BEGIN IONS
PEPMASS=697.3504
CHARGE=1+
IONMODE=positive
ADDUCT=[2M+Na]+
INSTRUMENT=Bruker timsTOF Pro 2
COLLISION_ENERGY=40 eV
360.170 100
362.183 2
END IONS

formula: C17H24FN3O3
